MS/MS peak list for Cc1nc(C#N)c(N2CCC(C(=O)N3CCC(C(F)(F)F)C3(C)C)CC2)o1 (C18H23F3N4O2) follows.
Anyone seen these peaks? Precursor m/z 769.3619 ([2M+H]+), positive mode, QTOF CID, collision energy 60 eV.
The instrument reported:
strong (>30%): 190.099 218.093
medium (5-30%): 128.087
weak (<5%): 80.049 84.082 121.077 147.092 147.096
Collision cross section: 275.7
